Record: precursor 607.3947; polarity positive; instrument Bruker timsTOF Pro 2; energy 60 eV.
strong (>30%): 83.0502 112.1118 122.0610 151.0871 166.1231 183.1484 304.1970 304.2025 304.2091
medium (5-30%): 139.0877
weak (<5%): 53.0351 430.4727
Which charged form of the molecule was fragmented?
[2M+H]+
What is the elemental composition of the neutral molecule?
C17H25N3O2
Formula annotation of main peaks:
304.2025 C17H26N3O2+, 183.1484 C10H19N2O+, 166.1231 C10H16NO+, 122.0610 C7H8NO+, 112.1118 C7H14N+
Calculate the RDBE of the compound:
7
Give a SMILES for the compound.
Cc1c[nH]c(=O)c(CNC(=O)C2CNCC23CCCCC3)c1
